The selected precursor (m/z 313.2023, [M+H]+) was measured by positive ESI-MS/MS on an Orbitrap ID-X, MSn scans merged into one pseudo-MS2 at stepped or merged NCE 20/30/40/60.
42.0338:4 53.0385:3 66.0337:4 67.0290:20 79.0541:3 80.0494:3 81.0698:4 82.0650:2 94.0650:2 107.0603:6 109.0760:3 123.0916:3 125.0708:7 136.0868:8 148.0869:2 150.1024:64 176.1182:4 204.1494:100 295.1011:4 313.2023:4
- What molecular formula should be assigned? C18H24N4O
- Can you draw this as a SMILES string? Cc1cccc(OCC2CCCN(c3nc(C)cc(C)n3)C2)n1
